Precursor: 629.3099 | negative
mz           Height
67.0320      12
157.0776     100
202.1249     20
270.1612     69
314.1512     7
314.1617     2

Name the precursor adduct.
[2M-H]-
Formula:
C17H21N3O3
Major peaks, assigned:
314.1512 C17H20N3O3-, 270.1612 C16H20N3O-, 202.1249 C13H16NO-, 157.0776 C10H9N2-, 67.0320 C3H3N2-
Annotation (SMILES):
CCC(C)C(NC(=O)c1ccc(Cn2cccn2)cc1)C(=O)O
MS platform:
Bruker timsTOF Pro 2
Collision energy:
60 eV
Collision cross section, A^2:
255.3
